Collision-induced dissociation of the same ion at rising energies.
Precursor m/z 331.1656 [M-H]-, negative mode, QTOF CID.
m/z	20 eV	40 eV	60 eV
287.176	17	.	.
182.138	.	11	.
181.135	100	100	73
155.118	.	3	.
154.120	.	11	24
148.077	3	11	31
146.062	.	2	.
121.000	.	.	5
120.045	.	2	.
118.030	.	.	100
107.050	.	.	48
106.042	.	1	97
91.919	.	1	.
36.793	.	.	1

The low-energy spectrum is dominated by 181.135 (C10H17N2O-), the high-energy spectrum by 118.030 (C7H4NO-).
Q: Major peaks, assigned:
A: 287.176 C17H23N2O2-, 181.135 C10H17N2O-, 148.077 C9H10NO-, 118.030 C7H4NO-, 107.050 C7H7O-, 106.042 C7H6O-
Q: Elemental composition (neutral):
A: C18H24N2O4
Q: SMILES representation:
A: C(=O)(O)C1c2ccccc2OCCN1C(=O)CN1CCC(C)CC1
